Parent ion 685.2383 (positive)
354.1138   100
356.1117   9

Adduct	[2M+Na]+
Formula	C18H21NO3S
Instrument	Bruker timsTOF Pro 2
Collision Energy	20 eV
Ccs	261.9
